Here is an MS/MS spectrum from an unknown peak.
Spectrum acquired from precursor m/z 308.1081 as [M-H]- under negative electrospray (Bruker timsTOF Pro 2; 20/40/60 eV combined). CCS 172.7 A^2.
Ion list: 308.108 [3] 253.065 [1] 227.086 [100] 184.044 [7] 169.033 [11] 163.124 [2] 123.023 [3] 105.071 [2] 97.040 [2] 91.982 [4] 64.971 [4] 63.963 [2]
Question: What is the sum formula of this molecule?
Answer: C14H19N3O3S
Question: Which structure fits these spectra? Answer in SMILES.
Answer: C(=O)(NCC#C)NCCNS(=O)(=O)c1cc(C)ccc1C
